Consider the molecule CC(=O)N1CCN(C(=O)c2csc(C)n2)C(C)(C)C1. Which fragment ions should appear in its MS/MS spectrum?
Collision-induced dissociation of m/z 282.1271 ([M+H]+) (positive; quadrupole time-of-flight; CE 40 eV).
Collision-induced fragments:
83.9905 (3), 98.0962 (6), 125.0173 (81), 126.0010 (79), 140.1074 (14), 169.0435 (100)
CCS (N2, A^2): 161.9
